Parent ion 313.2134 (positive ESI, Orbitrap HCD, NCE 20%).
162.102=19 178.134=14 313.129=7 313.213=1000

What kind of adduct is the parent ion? [M+H]+. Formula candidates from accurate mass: C13H29FN2O5 (+0.2 ppm), C17H24N6 (-0.4 ppm), C9H28N8O2S (+1.7 ppm), C16H28F4O (-4.8 ppm); 8 CHNOPSFCl formulas within 5 ppm. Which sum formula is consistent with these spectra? C17H24N6. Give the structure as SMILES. n1c(C)cc(N2CCN(c3ncc(C)cn3)CC2)nc1C(C)C.
